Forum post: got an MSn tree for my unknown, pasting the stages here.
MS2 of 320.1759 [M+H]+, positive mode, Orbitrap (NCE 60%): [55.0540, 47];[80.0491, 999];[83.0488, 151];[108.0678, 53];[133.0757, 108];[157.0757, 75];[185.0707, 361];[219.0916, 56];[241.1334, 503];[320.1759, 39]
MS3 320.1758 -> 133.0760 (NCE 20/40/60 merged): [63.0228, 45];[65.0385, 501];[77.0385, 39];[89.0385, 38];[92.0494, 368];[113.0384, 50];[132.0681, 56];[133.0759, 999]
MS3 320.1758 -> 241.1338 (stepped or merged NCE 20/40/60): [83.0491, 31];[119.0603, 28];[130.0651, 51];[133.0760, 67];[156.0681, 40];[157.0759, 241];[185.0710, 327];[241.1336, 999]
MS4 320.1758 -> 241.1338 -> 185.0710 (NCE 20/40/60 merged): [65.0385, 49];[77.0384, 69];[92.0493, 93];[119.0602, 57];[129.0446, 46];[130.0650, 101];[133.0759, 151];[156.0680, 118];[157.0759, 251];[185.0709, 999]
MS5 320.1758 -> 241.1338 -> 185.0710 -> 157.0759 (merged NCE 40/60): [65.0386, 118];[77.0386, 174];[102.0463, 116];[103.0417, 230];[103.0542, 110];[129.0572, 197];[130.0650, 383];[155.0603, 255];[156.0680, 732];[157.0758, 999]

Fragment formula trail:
C20H22N3O+ -(C12H13NO)-> C8H9N2+
C20H22N3O+ -(C5H5N)-> C15H17N2O+ -(C4H8)-> C11H9N2O+ -(CO)-> C10H9N2+
1. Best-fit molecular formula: C20H21N3O
2. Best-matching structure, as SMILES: CC1(C)CC(=O)C2=C(C1)Nc1ccccc1NC2c1ccccn1
